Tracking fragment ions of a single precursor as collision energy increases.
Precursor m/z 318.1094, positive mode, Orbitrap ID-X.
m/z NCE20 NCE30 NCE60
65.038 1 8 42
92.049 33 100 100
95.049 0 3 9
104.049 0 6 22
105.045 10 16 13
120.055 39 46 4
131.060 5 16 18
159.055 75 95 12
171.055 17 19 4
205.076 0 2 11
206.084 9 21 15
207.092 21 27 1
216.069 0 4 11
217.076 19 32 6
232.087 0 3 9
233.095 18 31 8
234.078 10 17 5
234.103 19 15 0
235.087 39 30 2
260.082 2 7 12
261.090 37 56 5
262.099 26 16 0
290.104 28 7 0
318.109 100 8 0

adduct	[M+H]+
formula	C16H11N7O
smiles	O=c1c2cnn(-c3ccccc3)c2nnn1N=Cc1cccnc1
